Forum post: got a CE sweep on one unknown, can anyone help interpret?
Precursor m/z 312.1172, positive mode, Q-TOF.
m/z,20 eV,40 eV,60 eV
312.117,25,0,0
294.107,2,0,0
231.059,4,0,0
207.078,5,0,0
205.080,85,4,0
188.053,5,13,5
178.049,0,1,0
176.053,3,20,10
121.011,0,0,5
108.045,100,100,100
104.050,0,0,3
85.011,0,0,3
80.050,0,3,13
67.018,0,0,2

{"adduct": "[M+H]+", "fragments": "205.080 C11H13N2S+; 188.053 C11H10NS+; 176.053 C10H10NS+; 108.045 C6H6NO+; 80.050 C5H6N+", "formula": "C17H17N3OS", "smiles": "c1(CCNC(=O)c2cc[nH]c2C)csc(-c2ccccc2)n1"}
